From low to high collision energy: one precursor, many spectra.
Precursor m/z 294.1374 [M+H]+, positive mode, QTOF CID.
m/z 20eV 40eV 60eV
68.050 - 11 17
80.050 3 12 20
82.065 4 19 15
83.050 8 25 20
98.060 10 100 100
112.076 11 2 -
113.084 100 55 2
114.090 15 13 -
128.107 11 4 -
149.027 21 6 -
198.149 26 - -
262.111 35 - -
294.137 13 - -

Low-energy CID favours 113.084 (C6H11NO+), whereas high-energy CID favours 98.060 (C5H8NO+).
{"formula": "C12H23NO5S", "smiles": "COCC1CC(OC)CN1S(=O)(=O)CC1CCOC1"}
